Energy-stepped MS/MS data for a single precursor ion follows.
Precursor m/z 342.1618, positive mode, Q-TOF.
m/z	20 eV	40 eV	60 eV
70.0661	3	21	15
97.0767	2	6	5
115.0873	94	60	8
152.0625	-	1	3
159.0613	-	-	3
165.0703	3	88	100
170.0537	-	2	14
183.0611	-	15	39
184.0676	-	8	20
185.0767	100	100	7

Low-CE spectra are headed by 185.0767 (C13H10F+); high-CE spectra are headed by 165.0703 (C13H9+).
1. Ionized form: [M+H]+
2. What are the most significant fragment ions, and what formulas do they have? 185.0767 C13H10F+; 184.0676 C13H9F+; 183.0611 C13H8F+; 165.0703 C13H9+; 115.0873 C5H11N2O+; 70.0661 C4H8N+
3. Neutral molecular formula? C19H20FN3O2
4. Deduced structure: O=C(NC1CCCNC1=O)NC(c1ccccc1)c1cccc(F)c1
5. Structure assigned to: 1-[(3-fluorophenyl)(phenyl)methyl]-3-(2-oxopiperidin-3-yl)urea
